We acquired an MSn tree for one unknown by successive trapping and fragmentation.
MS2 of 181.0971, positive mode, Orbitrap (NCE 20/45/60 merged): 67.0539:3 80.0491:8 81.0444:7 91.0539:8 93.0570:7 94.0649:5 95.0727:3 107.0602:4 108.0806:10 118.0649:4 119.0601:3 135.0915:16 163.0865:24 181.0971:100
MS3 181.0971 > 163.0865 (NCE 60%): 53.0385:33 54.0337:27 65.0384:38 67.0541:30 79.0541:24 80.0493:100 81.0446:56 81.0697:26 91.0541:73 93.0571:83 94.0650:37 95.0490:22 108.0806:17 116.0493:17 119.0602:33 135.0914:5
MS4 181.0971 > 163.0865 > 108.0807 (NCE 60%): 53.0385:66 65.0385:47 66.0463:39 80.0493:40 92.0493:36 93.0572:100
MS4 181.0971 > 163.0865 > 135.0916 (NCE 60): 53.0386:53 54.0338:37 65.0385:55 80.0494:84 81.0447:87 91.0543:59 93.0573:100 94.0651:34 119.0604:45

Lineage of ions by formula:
C9H13N2O2+ -(H2O)-> C9H11N2O+ -(C2HNO)-> C7H10N+
C9H13N2O2+ -(H2O)-> C9H11N2O+ -(CO)-> C8H11N2+
Adduct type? [M+H]+. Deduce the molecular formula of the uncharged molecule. C9H12N2O2. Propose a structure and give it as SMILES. O=C(O)c1n[nH]c2c1CCCCC2.
